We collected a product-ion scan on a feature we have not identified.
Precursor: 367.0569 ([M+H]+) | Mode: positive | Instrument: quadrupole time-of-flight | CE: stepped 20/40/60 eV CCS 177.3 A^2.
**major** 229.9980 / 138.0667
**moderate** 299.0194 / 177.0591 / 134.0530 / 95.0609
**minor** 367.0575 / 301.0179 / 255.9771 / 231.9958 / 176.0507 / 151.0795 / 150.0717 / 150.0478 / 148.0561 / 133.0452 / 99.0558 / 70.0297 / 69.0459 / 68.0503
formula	C15H16BrFN4O
smiles	O=C(NCCn1cccn1)N1CCc2c(Br)ccc(F)c2C1
